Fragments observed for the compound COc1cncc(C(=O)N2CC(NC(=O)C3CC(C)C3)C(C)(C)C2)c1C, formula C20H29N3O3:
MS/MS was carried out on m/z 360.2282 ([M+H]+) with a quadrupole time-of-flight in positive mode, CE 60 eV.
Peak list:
strong (>30%): 92.050 [C6H6N+] 107.037 [C6H5NO+] 122.061 [C7H8NO+] 150.056 [C8H8NO2+]
medium (5-30%): 65.039 [C5H5+] 78.034 [C5H4N+] 79.041 [C5H5N+] 98.097 [C6H12N+] 106.029 [C6H4NO+] 121.053 [C7H7NO+]
weak (<5%): 69.070 [C5H9+] 94.066 [C6H8N+] 109.052 [C6H7NO+] 115.123 [C6H15N2+] 152.070 [C8H10NO2+]
CCS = 194.7
